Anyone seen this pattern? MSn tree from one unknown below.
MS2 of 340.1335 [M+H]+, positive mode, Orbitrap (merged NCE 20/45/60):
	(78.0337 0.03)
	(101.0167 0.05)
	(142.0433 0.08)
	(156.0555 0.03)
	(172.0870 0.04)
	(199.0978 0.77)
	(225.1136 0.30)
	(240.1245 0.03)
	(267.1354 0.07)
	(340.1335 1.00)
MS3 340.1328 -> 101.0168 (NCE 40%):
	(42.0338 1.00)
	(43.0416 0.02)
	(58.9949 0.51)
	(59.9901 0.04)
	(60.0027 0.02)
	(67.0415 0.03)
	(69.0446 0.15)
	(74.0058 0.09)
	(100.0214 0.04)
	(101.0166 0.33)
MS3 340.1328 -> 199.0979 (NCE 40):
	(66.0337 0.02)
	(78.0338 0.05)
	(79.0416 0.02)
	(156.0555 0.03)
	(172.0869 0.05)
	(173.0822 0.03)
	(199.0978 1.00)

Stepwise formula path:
C16H18N7S+ -(C13H13N5)-> C3H5N2S+
C16H18N7S+ -(C5H7N3S)-> C11H11N4+
Formula: C16H17N7S
Smiles: Cc1nsc(N2CCN(c3ccc(-c4cccnc4)nn3)CC2)n1
